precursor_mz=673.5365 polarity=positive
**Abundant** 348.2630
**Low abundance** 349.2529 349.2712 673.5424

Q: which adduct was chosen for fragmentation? [2M+Na]+. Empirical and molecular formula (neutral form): C18H35N3O2. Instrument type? Bruker timsTOF Pro 2. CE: 20 eV. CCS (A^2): 284.6.
